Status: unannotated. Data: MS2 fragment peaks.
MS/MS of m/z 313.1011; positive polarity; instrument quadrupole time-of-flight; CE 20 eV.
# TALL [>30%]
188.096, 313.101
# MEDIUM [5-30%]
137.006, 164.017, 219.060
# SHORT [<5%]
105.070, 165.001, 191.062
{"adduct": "[M+H]+", "precursor_ion": "C17H17N2O2S+", "formula": "C17H16N2O2S", "groups": "phenol; thioether; benzene ring", "smiles": "Cc1ccccc1Cc1nnc(CSc2ccccc2O)o1"}
